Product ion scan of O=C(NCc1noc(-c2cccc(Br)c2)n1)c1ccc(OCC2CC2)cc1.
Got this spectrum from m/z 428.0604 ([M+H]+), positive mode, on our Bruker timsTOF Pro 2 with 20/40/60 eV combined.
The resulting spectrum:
93.034(57) (C6H5O+), 121.029(999) (C7H5O2+), 175.076(696) (C11H11O2+)
CCS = 203.9
